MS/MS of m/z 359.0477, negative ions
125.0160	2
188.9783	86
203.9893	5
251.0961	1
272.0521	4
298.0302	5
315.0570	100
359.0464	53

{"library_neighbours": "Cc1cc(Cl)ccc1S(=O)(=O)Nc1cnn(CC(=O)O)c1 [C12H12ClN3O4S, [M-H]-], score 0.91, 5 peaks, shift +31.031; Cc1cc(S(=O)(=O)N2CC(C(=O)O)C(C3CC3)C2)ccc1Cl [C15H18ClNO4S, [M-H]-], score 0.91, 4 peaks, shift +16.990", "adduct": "[M-H]-", "candidate_formulas": "C14H23Cl2FOS2 (-0.5 ppm), C14H17ClN2O5S (+0.9 ppm), C8H9F5N8OS (+2.7 ppm); 155 CHNOPSFCl formulas within 10 ppm", "formula": "C14H17ClN2O5S", "precursor_ion": "C14H16ClN2O5S-", "fragments": "315.0570 C13H16ClN2O3S-; 298.0302 C13H13ClNO3S-; 272.0521 C12H15ClNO2S-; 203.9893 C7H7ClNO2S-; 188.9783 C7H6ClO2S-", "rdbe": "7", "smiles": "Cc1c(C(=O)O)cc(Cl)cc1S(=O)(=O)N1CCC(C(N)=O)CC1", "name": "3-[(4-carbamoylpiperidin-1-yl)sulfonyl]-5-chloro-2-methylbenzoic acid", "instrument": "Bruker timsTOF Pro 2", "collision_energy": "20 eV", "ccs": "171.2"}
